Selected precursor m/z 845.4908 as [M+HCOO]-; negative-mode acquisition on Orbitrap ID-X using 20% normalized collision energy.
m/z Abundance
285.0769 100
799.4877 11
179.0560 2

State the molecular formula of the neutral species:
C42H72O14
Which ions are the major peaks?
799.4877 C42H71O14-
Putative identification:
Mogroside IIA1
SMILES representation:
OC1C(OC(CCC(C)C2CCC3(C)C4CC=C5C(CCC(O)C5(C)C)C4(C)C(O)CC23C)C(C)(C)O)OC(COC2OC(CO)C(O)C(O)C2O)C(O)C1O
